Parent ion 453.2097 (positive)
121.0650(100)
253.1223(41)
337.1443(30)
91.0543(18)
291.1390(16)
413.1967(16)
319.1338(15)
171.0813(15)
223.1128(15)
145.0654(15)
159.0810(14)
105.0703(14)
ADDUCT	[M+H]+
FORMULA	C24H30F2O6
PRECURSOR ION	C24H31F2O6+
FRAGMENTS	337.1443 C18H22FO5+, 253.1223 C17H17O2+, 121.0650 C8H9O+
CLASS	Lipids and lipid-like molecules > Steroids and steroid derivatives > Hydroxysteroids
SMILES	CC1(C)OC2CC3C4CC(F)C5=CC(=O)C=CC5(C)C4(F)C(O)CC3(C)C2(C(=O)CO)O1
NAME	Fluocinolone acetonide
INSTRUMENT	Orbitrap ID-X, MSn scans merged into one pseudo-MS2
COLLISION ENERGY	stepped or merged NCE 15/20/40/60
